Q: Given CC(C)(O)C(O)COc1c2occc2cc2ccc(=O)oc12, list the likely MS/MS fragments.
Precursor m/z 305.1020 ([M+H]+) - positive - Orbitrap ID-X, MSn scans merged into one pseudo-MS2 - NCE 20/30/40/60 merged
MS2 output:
mzs = [65.038, 67.054, 89.038, 91.054, 147.044, 173.023, 203.034, 269.081];
intensities = [18, 13, 26, 32, 72, 22, 100, 21];
label = ["C5H5+", "C5H7+", "", "", "", "C10H5O3+", "C11H7O4+", "C16H13O4+"]
